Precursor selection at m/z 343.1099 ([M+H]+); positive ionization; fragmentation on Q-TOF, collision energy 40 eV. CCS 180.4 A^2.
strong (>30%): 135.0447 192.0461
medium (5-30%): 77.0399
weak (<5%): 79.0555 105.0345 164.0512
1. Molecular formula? C18H15FN2O4
2. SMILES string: C1Oc2cccc(CNC(=O)c3cc4c(cc3F)NC(=O)CC4)c2O1
